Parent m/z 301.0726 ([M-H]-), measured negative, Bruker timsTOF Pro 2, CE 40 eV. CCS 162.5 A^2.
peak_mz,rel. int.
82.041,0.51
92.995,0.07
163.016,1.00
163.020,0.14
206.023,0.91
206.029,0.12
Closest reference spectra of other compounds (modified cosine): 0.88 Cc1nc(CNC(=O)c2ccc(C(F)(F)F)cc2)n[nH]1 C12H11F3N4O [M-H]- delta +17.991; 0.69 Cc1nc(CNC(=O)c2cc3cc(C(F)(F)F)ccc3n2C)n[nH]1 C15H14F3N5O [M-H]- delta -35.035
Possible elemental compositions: C14H14ClF3N2 (+0.4 ppm), C9H11F5N4O2 (-1.1 ppm), C12H10F4N4O (+2.7 ppm); 55 CHNOPSFCl formulas within 10 ppm
What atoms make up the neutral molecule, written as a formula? C12H10F4N4O
Precursor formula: C12H9F4N4O-
Major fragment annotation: 163.016 C7H3F4-, 82.041 C3H4N3-
Proposed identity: 4-fluoro-N-[(5-methyl-1H-1,2,4-triazol-3-yl)methyl]-3-(trifluoromethyl)benzamide
Structure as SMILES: Cc1nc(CNC(=O)c2ccc(F)c(C(F)(F)F)c2)n[nH]1
